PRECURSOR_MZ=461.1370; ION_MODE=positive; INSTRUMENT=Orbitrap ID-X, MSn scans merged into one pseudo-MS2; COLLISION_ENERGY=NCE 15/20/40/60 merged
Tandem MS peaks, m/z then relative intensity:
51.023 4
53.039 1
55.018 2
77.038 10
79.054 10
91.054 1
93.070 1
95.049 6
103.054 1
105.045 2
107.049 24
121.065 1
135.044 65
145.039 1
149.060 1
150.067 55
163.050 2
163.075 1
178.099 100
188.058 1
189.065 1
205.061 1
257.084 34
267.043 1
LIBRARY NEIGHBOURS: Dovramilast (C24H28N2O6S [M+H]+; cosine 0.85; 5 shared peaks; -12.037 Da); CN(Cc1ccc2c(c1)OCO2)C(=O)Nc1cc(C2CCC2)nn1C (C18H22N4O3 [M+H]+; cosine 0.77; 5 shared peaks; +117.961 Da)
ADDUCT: [M+H]+
CANDIDATE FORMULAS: C22H24N2O7S (-1.5 ppm), C16H26ClF5O7 (+2.2 ppm), C17H21N10O2PS (-2.2 ppm), C22H21FN2O8 (+3.3 ppm), C11H27ClF2N6O7S (-4.6 ppm); 169 CHNOPSFCl formulas within 5 ppm
FORMULA: C22H24N2O7S
FRAGMENTS: 257.084 C12H17O4S+, 178.099 C11H14O2+, 150.067 C9H10O2+, 135.044 C8H7O2+, 107.049 C7H7O+, 95.049 C6H7O+, 79.054 C6H7+, 77.038 C6H5+
DIAGNOSTIC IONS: 77.038 = phenyl
NAME: Apremilast
SMILES: C(C)(=O)Nc1cccc2c1C(=O)N(C(CS(C)(=O)=O)c1ccc(OC)c(OCC)c1)C2=O
